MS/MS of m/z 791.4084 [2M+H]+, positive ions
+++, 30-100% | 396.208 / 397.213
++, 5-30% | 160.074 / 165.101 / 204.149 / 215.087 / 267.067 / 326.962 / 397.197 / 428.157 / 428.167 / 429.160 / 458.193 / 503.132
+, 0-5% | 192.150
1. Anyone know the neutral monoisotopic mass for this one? 395.2009
2. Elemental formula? C23H26FN3O2
3. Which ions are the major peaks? 396.208 C23H27FN3O2+; 165.101 C9H13N2O+; 160.074 C10H10NO+
4. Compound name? rac-(1R,2R)-2-[({4-[(2-fluorophenyl)methoxy]phenyl}methyl)amino]-4-[(1H-imidazol-1-yl)methyl]cyclopentan-1-ol
5. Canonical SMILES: OC1CC(Cn2ccnc2)CC1NCc1ccc(OCc2ccccc2F)cc1
6. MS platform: Bruker timsTOF Pro 2
7. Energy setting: 20/40/60 eV combined
8. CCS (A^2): 263.6
